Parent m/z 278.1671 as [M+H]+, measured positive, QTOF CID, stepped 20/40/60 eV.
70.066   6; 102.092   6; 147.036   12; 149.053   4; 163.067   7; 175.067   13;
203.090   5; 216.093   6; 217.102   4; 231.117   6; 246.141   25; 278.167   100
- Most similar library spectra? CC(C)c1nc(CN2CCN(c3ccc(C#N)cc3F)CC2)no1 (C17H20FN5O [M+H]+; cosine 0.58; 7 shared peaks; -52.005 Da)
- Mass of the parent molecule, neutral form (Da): 277.1590
- Predicted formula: C15H20FN3O
- Write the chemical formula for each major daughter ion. 246.141 C14H17FN3+, 175.067 C10H8FN2+, 163.067 C9H8FN2+, 147.036 C8H4FN2+, 102.092 C5H12NO+
- Loss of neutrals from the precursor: CH4O (methanol) to 246.141
- Substructure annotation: methoxy; tertiary amine; aniline nitrogen; nitrile; benzene ring; piperazine; aryl fluoride
- Name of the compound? 2-fluoro-6-[4-(2-methoxyethyl)-3-methylpiperazin-1-yl]benzonitrile
- In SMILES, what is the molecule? COCCN1CCN(c2cccc(F)c2C#N)CC1C
